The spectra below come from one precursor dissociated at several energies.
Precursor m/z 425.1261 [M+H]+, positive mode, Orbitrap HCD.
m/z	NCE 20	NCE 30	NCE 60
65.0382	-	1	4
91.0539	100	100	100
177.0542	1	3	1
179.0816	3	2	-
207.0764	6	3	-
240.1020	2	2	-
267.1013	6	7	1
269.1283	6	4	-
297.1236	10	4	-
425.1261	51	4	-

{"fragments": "91.0539 C7H7+", "formula": "C23H21ClN2O4", "smiles": "COc1cccc(C=NNC(=O)COc2ccc(Cl)cc2)c1OCc1ccccc1"}
